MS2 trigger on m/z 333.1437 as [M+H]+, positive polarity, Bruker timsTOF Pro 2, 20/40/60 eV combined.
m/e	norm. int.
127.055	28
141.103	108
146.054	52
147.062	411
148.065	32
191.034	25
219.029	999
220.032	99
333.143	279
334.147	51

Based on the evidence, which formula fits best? C18H21FN2OS. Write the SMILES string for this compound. CNCC1CCN(C(=O)c2cc(C)c(-c3ccc(F)cc3)s2)C1.
